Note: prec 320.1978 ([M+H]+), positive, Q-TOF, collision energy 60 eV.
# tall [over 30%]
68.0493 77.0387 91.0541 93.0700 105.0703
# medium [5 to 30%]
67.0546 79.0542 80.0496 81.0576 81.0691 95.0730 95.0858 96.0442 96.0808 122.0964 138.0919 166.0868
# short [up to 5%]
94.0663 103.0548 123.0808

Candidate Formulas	C17H25N3O3 (+2.9 ppm), C17H28ClF2N (+8.4 ppm), C12H23F2N7O (-8.4 ppm); 17 CHNOPSFCl formulas within 10 ppm
Formula	C17H25N3O3
Fragments	166.0868 C9H12NO2+, 105.0703 C8H9+, 96.0808 C6H10N+, 93.0700 C7H9+, 91.0541 C7H7+, 79.0542 C6H7+, 77.0387 C6H5+, 68.0493 C4H6N+
Smiles	CCC(NC(=O)N1CC2CC3CC2C1C3O)c1c(C)noc1C
